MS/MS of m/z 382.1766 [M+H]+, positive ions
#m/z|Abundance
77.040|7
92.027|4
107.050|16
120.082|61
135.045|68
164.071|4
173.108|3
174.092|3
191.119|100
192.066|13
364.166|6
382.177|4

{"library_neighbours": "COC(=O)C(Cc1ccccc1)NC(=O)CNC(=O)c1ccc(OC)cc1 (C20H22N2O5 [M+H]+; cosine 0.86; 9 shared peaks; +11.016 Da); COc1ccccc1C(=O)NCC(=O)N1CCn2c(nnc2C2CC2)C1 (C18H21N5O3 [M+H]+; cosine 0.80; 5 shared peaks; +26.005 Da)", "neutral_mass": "381.1689", "formula": "C21H23N3O4", "precursor_ion": "C21H24N3O4+", "fragments": "191.119 C11H15N2O+; 135.045 C8H7O2+; 120.082 C8H10N+", "groups": "amide; lactam; methoxy; benzene ring", "name": "2-[(3-methoxyphenyl)formamido]-N-(5-methyl-2-oxo-1-phenylpyrrolidin-3-yl)acetamide", "smiles": "COc1cccc(C(=O)NCC(=O)NC2CC(C)N(c3ccccc3)C2=O)c1", "instrument": "Bruker timsTOF Pro 2", "collision_energy": "stepped 20/40/60 eV", "ccs": "196.6"}
